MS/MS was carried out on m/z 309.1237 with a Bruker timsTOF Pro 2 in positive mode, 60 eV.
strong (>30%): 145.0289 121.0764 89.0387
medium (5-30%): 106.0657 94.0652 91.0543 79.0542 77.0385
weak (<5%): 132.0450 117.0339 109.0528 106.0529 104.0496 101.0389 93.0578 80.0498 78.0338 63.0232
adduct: [M+H]+
neutral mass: 308.1161
formula: C18H16N2O3
smiles: CC(=O)Nc1ccc(NC(=O)c2cc3ccccc3o2)cc1C
name: N-(4-acetamido-3-methylphenyl)-1-benzofuran-2-carboxamide
